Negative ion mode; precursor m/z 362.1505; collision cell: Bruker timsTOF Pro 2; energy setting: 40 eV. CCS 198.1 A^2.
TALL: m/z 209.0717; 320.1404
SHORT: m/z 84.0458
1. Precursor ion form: [M-H]-
2. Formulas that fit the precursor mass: C21H21N3O3 (-1.4 ppm), C10H23F2N5O7 (+3.4 ppm), C19H20F3N3O (+5.3 ppm), C18H28ClF2NS (-5.9 ppm); 69 CHNOPSFCl formulas within 10 ppm
3. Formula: C21H21N3O3
4. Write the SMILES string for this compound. CC(=O)N1CCCC(C(=O)Nc2ccc(-c3nc4ccccc4o3)cc2)C1
